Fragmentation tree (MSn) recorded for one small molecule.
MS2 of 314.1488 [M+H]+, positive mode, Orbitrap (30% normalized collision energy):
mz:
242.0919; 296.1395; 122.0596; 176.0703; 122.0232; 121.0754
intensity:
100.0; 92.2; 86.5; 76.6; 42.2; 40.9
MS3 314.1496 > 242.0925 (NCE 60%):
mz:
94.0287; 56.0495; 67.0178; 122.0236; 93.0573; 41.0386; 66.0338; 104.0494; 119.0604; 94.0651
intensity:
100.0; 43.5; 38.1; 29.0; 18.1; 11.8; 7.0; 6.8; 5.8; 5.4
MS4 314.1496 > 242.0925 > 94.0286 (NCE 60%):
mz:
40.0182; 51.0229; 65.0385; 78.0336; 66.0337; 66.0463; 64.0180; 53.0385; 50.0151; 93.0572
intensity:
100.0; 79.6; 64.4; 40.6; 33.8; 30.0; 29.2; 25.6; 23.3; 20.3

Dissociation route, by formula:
C17H20N3O3+ -(C4H8O)-> C13H12N3O2+ -(C8H8N2O)-> C5H4NO+
State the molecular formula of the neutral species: C17H19N3O3
Give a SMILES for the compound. c1cc(C(=O)NCC(O)c2ccccn2)cc(OCC2CC2)n1
